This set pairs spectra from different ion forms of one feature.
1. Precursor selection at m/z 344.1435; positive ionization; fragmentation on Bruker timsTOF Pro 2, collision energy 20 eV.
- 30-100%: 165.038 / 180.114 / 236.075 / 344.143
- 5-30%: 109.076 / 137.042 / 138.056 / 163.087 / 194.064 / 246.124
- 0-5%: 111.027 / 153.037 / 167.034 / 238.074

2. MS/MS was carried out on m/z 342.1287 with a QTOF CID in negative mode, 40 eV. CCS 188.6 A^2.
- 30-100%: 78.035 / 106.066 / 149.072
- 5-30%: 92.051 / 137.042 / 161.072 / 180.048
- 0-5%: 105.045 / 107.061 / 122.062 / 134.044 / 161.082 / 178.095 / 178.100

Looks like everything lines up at 343.1362 from 344.1435 as [M+H]+, 343.1360 from 342.1287 as [M-H]- neutral.
Which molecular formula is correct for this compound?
C18H21N3O2S
Assign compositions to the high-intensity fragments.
from the [M+H]+ precursor, 236.075 C12H14NO2S+, 180.114 C9H14N3O+, 165.038 C9H9OS+, 137.042 C8H9S+, 109.076 C6H9N2+
Compound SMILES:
Cc1ccc(C2CC2C(=O)NCCC(=O)NCc2cccnc2)s1
Give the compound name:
3-{[2-(5-methylthiophen-2-yl)cyclopropyl]formamido}-N-[(pyridin-3-yl)methyl]propanamide
